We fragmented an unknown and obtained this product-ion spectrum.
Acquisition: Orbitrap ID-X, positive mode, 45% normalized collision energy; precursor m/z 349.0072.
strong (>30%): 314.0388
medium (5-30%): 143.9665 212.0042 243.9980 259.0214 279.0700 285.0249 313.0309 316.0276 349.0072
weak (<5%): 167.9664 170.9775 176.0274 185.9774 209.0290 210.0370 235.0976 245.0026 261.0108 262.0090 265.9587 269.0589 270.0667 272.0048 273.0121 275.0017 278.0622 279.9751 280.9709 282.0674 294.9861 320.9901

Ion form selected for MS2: [M+H]+. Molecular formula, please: C15H10Cl2N4S. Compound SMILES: Cc1nnc2n1-c1sc(Cl)cc1C(c1ccccc1Cl)=NC2.
